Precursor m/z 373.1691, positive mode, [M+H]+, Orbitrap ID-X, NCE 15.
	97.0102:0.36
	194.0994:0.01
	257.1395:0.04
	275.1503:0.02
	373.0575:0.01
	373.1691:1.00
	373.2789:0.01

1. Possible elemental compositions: C19H24N4O2S (-0.5 ppm), C15H27ClF2N2O4 (-2.5 ppm), C13H30Cl2N6S (-3.1 ppm); 39 CHNOPSFCl formulas within 5 ppm
2. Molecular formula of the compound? C19H24N4O2S
3. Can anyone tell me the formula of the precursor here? C19H25N4O2S+
4. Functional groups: amide, tertiary amine, piperidine, thiophene, pyrimidine
5. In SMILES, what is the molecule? O=c1cc(C(=O)NCC2CCN(Cc3cccs3)CC2)nc(C2CC2)[nH]1
